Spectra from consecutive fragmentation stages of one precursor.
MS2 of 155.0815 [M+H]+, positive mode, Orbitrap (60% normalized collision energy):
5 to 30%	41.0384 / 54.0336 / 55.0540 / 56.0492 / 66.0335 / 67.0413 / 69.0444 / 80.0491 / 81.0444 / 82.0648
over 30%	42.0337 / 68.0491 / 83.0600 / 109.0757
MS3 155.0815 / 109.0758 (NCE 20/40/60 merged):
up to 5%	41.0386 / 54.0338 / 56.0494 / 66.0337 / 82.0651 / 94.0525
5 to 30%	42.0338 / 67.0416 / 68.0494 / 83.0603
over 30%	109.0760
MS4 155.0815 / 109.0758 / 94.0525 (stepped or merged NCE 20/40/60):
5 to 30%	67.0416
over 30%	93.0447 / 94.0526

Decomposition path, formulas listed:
C7H11N2O2+, minus CH2O2 gives C6H9N2+, minus CH3 gives C5H6N2+
1. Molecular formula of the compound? C7H10N2O2
2. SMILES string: Cc1ccnn1C(C)C(=O)O
